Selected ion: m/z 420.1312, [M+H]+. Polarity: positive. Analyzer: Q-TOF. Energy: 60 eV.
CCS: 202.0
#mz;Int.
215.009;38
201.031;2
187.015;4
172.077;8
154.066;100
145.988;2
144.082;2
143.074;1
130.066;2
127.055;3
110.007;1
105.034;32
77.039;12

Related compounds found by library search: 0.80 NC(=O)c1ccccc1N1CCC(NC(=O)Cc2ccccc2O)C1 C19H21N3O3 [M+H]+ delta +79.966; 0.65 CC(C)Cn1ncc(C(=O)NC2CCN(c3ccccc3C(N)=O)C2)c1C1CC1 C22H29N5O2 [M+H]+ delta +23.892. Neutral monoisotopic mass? 419.1228. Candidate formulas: C16H18ClF4N7 (-2.2 ppm), C19H19F2N5O2S (+2.8 ppm), C23H24Cl2FNO (+4.8 ppm), C21H22FNO5S (+8.7 ppm); 191 CHNOPSFCl formulas within 10 ppm. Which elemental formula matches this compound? C19H19F2N5O2S. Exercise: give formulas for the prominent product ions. 215.009 C8H5F2N2OS+; 187.015 C7H5F2N2S+. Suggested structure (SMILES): C(N)(=O)c1ccccc1N1CCC(NC(=O)c2cc3c(C(F)F)nn(C)c3s2)C1.
